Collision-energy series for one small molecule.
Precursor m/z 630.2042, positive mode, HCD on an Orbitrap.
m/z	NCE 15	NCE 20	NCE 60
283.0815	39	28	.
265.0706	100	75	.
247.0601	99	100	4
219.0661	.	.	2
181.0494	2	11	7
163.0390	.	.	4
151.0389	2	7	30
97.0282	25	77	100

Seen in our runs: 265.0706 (C13H13O6+) tops the low-energy scan, 97.0282 (C5H5O2+) tops the high-energy scan.
What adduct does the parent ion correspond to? [M+NH4]+. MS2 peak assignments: 283.0815 C13H15O7+, 265.0706 C13H13O6+, 247.0601 C13H11O5+, 181.0494 C9H9O4+, 151.0389 C8H7O3+, 97.0282 C5H5O2+. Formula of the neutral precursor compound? C27H32O16. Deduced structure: COc1cc(C(=O)OCC2(O)COC(OC3C(Oc4ccc(C(=O)O)cc4OC)OC(CO)C(O)C3O)C2O)ccc1O.
